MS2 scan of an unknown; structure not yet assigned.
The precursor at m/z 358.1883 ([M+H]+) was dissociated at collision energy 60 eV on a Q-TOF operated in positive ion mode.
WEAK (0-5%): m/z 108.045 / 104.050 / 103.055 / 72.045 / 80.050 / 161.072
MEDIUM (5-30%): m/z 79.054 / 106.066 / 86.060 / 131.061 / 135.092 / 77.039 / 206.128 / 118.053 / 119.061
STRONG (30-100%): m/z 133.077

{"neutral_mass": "357.1801", "formula": "C18H23N5O3", "smiles": "COc1ccnc(C(=O)NC2CCCc3cn(CC(=O)N(C)C)nc32)c1"}
